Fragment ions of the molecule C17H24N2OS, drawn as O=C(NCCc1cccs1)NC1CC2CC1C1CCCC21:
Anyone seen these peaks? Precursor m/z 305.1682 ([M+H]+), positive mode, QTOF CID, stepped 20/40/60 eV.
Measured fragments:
67.0547|7 <C5H7+>; 77.0391|10 <C6H5+>; 79.0544|5 <C6H7+>; 81.0703|3 <C6H9+>; 91.0545|3 <C7H7+>; 93.0701|8 <C7H9+>; 99.0268|2 <C5H7S+>; 107.0861|4 <C8H11+>; 111.0267|100 <C6H7S+>; 128.0534|50 <C6H10NS+>; 135.1173|11 <C10H15+>; 152.1446|2 <C10H18N+>; 195.1498|11 <C11H19N2O+>; 305.1689|41 <C17H25N2OS+>
